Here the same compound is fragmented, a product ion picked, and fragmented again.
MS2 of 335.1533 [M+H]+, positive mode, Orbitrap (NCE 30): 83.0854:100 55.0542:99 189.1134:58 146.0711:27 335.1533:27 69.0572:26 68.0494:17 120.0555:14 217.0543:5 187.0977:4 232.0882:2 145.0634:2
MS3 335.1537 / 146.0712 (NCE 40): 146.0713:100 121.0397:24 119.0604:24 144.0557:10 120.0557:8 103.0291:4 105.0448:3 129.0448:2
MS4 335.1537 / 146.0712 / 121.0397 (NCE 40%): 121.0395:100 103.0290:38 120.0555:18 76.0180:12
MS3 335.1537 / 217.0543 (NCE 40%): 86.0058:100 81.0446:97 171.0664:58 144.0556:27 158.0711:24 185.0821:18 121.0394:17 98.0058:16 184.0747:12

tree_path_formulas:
C16H23N4O2S+, minus C8H15NO2S gives C8H8N3+
C16H23N4O2S+, minus C6H14O2 gives C10H9N4S+
{"formula": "C16H22N4O2S", "smiles": "C1CN(c2cc(C#N)ccn2)CCN1S(=O)(=O)CC1CCCC1"}
